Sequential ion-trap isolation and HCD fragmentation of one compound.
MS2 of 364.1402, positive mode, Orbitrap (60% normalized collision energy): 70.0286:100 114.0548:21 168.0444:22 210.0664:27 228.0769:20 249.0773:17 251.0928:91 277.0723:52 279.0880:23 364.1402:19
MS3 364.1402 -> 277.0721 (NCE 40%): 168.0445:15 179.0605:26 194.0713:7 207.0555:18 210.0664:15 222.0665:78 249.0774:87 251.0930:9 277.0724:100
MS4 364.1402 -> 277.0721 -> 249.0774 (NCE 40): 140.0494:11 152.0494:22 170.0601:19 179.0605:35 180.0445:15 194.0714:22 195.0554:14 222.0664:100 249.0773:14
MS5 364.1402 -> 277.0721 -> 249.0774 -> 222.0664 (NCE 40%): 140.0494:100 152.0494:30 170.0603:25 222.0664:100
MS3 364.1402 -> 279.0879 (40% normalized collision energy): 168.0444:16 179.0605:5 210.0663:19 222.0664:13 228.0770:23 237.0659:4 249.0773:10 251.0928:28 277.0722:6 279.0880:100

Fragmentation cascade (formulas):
C19H18N5O3+ -(C4H9NO)-> C15H9N4O2+ -(CO)-> C14H9N4O+ -(CHN)-> C13H8N3O+
C19H18N5O3+ -(C4H7NO)-> C15H11N4O2+
Fragmented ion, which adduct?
[M+H]+
Top-ranked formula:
C19H17N5O3
Translate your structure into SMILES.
Nc1nc2cc(-c3ccc4ncc(C(=O)N5CCOCC5)n4c3)ccc2o1
What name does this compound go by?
Serabelisib
